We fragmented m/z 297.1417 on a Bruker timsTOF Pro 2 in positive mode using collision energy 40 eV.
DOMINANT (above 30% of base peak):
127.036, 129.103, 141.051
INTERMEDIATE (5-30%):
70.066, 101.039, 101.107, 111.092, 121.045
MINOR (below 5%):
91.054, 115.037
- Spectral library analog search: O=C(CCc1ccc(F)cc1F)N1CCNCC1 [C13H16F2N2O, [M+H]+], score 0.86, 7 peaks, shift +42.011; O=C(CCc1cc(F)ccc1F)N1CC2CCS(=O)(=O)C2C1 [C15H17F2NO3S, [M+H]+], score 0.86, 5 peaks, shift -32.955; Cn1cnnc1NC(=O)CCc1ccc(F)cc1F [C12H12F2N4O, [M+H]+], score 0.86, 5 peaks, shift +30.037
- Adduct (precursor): [M+H]+
- Exact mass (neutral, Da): 296.1336
- what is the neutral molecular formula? C15H18F2N2O2
- Which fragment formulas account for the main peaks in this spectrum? 141.051 C8H7F2+; 129.103 C6H13N2O+; 127.036 C7H5F2+; 111.092 C6H11N2+; 101.107 C5H13N2+
- Any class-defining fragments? 91.054 = benzyl/tropylium; 70.066 = pyrrolinium (proline/pyrrolidine immonium)
- Contained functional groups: amide, lactam, benzene ring, aryl fluoride
- Structure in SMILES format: CN1CCC(N(C)C(=O)CCc2ccc(F)c(F)c2)C1=O
- Substance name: 3-(3,4-difluorophenyl)-N-methyl-N-(1-methyl-2-oxopyrrolidin-3-yl)propanamide
